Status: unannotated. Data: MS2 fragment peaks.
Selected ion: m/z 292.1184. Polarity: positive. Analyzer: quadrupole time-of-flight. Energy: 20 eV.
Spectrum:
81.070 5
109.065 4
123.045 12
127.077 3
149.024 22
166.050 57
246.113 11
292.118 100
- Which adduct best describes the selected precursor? [M+H]+
- Proposed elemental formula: C15H17NO5
- Give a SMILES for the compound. O=C(NC1CCC(C(=O)O)CC1)c1ccc2c(c1)OCO2
